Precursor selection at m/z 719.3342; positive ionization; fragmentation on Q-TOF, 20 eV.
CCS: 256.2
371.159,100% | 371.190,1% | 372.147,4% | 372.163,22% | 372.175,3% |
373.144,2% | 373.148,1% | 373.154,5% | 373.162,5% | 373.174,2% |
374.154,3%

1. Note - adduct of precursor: [2M+Na]+
2. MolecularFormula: C15H28N2O5S
